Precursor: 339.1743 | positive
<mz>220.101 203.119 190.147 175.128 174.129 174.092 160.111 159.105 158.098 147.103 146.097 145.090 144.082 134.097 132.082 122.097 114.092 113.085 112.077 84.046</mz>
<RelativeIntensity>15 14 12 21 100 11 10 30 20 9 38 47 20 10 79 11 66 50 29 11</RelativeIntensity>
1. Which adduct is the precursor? [M+H]+
2. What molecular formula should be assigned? C17H26N2O3S
3. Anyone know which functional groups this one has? amide; sulfone; aniline nitrogen; benzene ring
4. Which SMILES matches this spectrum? CCC1CN(C)c2ccccc2CN1C(=O)CS(=O)(=O)C(C)C
5. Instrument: Bruker timsTOF Pro 2
6. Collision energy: 40 eV
7. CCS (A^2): 174.3
